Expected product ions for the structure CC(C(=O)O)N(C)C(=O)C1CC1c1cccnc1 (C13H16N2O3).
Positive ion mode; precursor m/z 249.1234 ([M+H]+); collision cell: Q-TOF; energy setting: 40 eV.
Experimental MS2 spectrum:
91.0552 15 C7H7+
93.0581 2 C6H7N+
117.0581 13 C8H7N+
118.0660 100 C8H8N+
120.0818 10 C8H10N+
128.0503 4 C9H6N+
146.0605 21 C9H8NO+
164.0714 27
177.1022 3 C10H13N2O+
Collision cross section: 162.9
